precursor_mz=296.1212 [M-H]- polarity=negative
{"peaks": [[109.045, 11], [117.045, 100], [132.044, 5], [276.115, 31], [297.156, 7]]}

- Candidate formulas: C14H17F2N3O2 (-1.4 ppm), C11H24ClN3O2S (+2.4 ppm), C17H16FN3O (+2.5 ppm), C20H15N3 (+6.3 ppm); 26 CHNOPSFCl formulas within 10 ppm
- Proposed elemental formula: C17H16FN3O
- Give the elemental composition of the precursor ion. C17H15FN3O-
- What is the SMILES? c12ccccc1ncn2CCNC(=O)Cc1ccccc1F
- Which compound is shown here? N-[2-(1H-1,3-benzodiazol-1-yl)ethyl]-2-(2-fluorophenyl)acetamide
- Instrument: Bruker timsTOF Pro 2
- Which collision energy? 20 eV
- CCS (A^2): 182.7
